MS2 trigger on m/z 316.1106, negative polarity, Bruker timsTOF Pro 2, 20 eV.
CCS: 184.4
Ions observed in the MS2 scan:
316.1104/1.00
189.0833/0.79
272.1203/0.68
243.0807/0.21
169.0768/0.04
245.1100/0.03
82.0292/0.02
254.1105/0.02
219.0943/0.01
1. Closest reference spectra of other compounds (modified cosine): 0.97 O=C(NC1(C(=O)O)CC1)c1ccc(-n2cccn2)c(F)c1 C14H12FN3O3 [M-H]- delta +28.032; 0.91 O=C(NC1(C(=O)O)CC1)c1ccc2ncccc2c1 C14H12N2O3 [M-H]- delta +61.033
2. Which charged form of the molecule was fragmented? [M-H]-
3. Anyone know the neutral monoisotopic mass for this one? 317.1176
4. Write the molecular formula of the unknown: C16H16FN3O3
5. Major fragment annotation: 272.1203 C15H15FN3O-; 189.0833 C11H10FN2-; 169.0768 C11H9N2-
6. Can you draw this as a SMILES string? Cc1cc(C)n(-c2ccc(C(=O)NC3(C(=O)O)CC3)cc2F)n1
